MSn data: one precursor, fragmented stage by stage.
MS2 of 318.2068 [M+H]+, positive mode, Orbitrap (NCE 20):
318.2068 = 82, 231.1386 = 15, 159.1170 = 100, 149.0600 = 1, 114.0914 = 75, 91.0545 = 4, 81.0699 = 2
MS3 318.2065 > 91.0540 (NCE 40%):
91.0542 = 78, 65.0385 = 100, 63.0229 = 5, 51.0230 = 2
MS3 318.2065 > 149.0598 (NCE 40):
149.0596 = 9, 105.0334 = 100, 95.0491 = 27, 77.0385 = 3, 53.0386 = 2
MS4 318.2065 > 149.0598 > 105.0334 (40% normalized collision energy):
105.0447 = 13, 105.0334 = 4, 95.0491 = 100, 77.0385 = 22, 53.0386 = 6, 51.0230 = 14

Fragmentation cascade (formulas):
C19H28NO3+ -(C12H21NO3)-> C7H7+
C19H28NO3+ -(C10H19NO)-> C9H9O2+ -(C2H4O)-> C7H5O+
FORMULA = C19H27NO3
SMILES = O=C(OCCN1CCOCC1)C1(c2ccccc2)CCCCC1
